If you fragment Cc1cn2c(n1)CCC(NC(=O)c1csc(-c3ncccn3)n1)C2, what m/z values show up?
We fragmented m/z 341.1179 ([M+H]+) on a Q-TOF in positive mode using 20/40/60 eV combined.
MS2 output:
Ion m/z | rel. int. | Ion
--- | --- | ---
95.061 | 32 | C5H7N2+
96.069 | 30 | C5H8N2+
120.067 | 40 | C7H8N2+
133.077 | 43 | C8H9N2+
135.093 | 207 | C8H11N2+
162.013 | 54 | C7H4N3S+
164.029 | 124 | C7H6N3S+
178.098 | 241 | C9H12N3O+
190.008 | 156 | C8H4N3OS+
341.120 | 999 | C16H17N6OS+
